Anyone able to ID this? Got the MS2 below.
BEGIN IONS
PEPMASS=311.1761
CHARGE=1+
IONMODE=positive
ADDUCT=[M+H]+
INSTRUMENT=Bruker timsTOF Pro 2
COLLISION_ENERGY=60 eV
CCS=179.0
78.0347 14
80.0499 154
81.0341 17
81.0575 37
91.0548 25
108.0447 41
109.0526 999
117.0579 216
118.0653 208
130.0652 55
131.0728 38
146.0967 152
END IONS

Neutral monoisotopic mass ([M+H]+): 311.1761 - 1.0073 = 310.1688 Da
Exam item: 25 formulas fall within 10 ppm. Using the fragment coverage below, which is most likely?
C16H23FN2O3 -1.4 ppm, 100%
C19H22N2O2 +2.2 ppm, 100%
C12H19FN8O +7.2 ppm, 100%
C16H26N2O2S -8.6 ppm, 100%
Equal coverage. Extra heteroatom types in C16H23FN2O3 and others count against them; C19H22N2O2 stands (+2.2 ppm, RDBE 10).
Can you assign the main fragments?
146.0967 C10H12N+, loss of C9H11NO2
117.0579 C8H7N+, loss of C11H16NO2
109.0526 C6H7NO+, loss of C13H16NO
108.0447 C6H6NO+, loss of C13H17NO
80.0499 C5H6N+, loss of C14H17NO2
Product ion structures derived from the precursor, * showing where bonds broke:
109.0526 *c1ccn(C)c(=O)c1
108.0447 *c1ccn(C)c(=O)c1
These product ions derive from CCC1(CC)CN(C(=O)c2ccn(C)c(=O)c2)c2ccccc21, molecular formula C19H22N2O2.
Heads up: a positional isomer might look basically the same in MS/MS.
